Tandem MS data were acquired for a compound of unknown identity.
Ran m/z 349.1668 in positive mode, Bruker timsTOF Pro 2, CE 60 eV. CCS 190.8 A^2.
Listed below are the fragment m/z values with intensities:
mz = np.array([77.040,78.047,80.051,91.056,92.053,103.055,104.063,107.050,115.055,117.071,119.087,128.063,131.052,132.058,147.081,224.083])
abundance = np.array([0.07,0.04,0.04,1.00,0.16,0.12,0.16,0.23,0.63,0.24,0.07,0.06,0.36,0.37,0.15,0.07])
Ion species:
[M+H]+
Molecular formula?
C20H20N4O2
SMILES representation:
c1cc(Cn2ccc(NC(=O)C3(c4cccc(OC)c4)CC3)n2)ccn1
